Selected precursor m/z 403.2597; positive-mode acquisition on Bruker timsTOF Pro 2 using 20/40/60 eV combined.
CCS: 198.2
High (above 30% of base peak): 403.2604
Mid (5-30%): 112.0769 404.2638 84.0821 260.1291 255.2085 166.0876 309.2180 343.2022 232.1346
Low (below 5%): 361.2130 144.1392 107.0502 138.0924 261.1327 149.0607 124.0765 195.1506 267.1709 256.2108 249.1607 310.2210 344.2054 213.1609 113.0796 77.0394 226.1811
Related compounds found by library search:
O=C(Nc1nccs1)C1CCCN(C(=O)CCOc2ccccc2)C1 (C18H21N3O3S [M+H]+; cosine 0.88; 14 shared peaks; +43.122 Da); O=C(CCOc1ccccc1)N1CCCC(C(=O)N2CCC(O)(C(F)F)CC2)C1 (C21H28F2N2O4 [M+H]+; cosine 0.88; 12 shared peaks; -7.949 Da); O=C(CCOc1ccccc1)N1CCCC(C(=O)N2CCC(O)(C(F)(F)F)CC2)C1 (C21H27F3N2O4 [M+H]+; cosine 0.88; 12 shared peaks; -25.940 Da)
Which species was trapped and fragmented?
[M+H]+
Exact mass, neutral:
402.2519
Candidate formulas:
C23H34N2O4 (+1.4 ppm), C17H35N6O3P (+4.0 ppm), C23H35ClN4 (-6.5 ppm), C28H34O2 (-8.6 ppm); 46 CHNOPSFCl formulas within 10 ppm
Provide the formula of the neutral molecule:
C23H34N2O4
Fragment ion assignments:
343.2022 C20H27N2O3+; 309.2180 C17H29N2O3+; 260.1291 C15H18NO3+; 255.2085 C14H27N2O2+; 232.1346 C14H18NO2+; 166.0876 C9H12NO2+; 112.0769 C6H10NO+; 84.0821 C5H10N+
Report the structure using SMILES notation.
CC(C)OC1CCN(C(=O)C2CCCN(C(=O)CCOc3ccccc3)C2)CC1
